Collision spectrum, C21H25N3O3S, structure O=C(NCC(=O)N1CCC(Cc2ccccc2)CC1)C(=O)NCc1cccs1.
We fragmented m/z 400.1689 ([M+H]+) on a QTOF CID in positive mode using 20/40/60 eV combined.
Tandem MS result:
strong (>30%): 97.012 [C5H5S+]
medium (5-30%): 176.144 [C12H18N+] 259.145 [C15H19N2O2+] 400.171 [C21H26N3O3S+]
CCS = 209.9
